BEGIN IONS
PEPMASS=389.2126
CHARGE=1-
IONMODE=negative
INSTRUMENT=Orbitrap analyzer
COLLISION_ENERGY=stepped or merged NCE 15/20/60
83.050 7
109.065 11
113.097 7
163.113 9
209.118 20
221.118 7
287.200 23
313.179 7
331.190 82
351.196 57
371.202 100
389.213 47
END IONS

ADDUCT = [M-H]-
NEUTRAL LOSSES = H2O (water) to 371.202
FORMULA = C20H32F2O5
RDBE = 4
SMILES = CCCCC(F)(F)C1(O)CCC2C(CC(=O)C2CCCCCCC(=O)O)O1
NAME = Lubiprostone
